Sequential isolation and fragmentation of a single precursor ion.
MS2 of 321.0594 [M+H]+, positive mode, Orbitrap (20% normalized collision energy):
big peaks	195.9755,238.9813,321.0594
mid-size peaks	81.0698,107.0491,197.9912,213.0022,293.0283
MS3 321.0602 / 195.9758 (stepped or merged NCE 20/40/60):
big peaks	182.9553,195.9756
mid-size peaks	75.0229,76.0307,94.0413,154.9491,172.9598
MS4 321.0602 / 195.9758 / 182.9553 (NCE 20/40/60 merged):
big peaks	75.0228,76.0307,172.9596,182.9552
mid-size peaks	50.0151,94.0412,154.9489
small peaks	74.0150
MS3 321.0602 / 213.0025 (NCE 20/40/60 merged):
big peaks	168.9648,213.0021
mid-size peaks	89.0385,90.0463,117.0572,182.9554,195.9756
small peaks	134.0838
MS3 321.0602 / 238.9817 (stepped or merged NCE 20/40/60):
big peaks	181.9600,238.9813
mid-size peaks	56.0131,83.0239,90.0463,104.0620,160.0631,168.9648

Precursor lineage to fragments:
C15H18BrN2O+, minus C7H11NO gives C8H7BrN+
C15H18BrN2O+, minus C7H8O gives C8H10BrN2+
C15H18BrN2O+, minus C6H10 gives C9H8BrN2O+
1. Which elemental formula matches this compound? C15H17BrN2O
2. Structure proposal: c1cc(C(C)=NNC(=O)C2CC23CCC3)ccc1Br
